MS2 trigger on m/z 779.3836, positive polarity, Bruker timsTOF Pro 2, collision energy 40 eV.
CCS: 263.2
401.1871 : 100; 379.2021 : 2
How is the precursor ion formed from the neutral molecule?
[2M+Na]+
Molecular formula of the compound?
C20H30N2O3S
